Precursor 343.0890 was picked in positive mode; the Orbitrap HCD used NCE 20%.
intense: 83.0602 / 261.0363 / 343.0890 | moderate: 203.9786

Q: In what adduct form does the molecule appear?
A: [M+H]+
Q: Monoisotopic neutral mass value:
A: 342.0820
Q: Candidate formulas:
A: C13H18N4O3S2 (-0.9 ppm), C12H18Cl2F2N4O (-2.5 ppm), C10H19N2O9P (-3.2 ppm), C17H17ClF2O3 (-5.0 ppm); 52 CHNOPSFCl formulas within 5 ppm
Q: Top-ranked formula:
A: C13H18N4O3S2
Q: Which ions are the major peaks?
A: 261.0363 C9H13N2O3S2+, 203.9786 C6H6NO3S2+, 83.0602 C4H7N2+
Q: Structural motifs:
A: amide; sulfonamide; thiophene; imidazole
Q: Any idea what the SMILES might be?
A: Cc1cc(S(N)(=O)=O)sc1C(=O)NCCCn1ccnc1C
